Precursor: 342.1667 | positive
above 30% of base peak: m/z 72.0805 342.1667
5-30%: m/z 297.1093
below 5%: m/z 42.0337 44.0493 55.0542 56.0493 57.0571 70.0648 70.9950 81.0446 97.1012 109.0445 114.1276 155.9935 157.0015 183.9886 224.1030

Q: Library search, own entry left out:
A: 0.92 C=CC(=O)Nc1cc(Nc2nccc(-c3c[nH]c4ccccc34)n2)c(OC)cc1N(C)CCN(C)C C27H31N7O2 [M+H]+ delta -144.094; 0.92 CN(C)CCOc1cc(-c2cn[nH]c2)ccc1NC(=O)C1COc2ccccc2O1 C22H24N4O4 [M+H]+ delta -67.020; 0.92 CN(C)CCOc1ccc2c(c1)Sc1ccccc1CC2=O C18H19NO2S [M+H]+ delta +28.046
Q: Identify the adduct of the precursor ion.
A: [M+H]+
Q: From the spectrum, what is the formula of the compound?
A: C16H27N3OS2
Q: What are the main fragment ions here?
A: 297.1093 C14H21N2OS2+; 72.0805 C4H10N+; 70.0648 C4H8N+; 44.0493 C2H6N+
Q: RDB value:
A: 5
Q: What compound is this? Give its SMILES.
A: CC1CCCN(C(=O)Cc2csc(SCCN(C)C)n2)C1C
Q: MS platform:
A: Orbitrap ID-X, MSn scans merged into one pseudo-MS2
Q: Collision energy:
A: stepped or merged NCE 20/30/40/60
